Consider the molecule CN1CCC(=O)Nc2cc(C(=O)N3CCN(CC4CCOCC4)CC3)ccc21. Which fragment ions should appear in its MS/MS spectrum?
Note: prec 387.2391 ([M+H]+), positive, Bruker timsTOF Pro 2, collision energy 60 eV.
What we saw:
203.082 100 C11H11N2O2+
133.078 72 C8H9N2+
175.088 18 C10H11N2O+
121.077 15 C7H9N2+
147.093 14 C9H11N2+
92.050 9 C6H6N+
106.066 8 C7H8N+
132.069 7 C8H8N2+
147.056 6 C8H7N2O+
148.076 5 C9H10NO+
119.061 3 C7H7N2+
118.053 3 C7H6N2+
132.082 3 C9H10N+
160.064 2 C9H8N2O+
CCS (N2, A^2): 206.2
